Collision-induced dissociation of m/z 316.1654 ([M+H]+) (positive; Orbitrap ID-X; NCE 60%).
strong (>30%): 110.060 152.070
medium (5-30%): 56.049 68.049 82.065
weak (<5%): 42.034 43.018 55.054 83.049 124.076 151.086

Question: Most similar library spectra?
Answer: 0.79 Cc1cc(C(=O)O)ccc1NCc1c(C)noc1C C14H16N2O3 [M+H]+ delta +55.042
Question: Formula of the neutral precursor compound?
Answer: C17H21N3O3
Question: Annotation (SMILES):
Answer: Cc1cc(OC2CN(C(=O)CCc3c(C)noc3C)C2)ccn1
Question: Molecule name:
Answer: 3-(3,5-dimethyl-1,2-oxazol-4-yl)-1-{3-[(2-methylpyridin-4-yl)oxy]azetidin-1-yl}propan-1-one
